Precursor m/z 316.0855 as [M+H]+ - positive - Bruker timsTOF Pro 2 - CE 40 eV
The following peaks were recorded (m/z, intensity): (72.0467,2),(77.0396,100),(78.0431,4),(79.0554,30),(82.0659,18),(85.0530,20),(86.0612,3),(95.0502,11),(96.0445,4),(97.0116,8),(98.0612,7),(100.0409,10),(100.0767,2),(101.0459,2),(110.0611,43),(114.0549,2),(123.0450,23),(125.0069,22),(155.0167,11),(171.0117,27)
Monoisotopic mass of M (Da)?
315.0777
Determine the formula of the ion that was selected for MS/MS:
C13H18NO6S+
Peak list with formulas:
171.0117 C7H7O3S+, 110.0611 C6H8NO+, 85.0530 C4H7NO+, 79.0554 C6H7+, 77.0396 C6H5+
Peak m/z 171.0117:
C7H7O3S+
Which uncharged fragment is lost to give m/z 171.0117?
C6H11NO3
Informative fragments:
77.0396 = phenyl
Provide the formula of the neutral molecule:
C13H17NO6S
What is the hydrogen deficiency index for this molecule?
6
Substructure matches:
carboxylic acid; methoxy; sulfonamide; benzene ring; morpholine
What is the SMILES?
COc1ccccc1S(=O)(=O)N1CCOC(CC(=O)O)C1
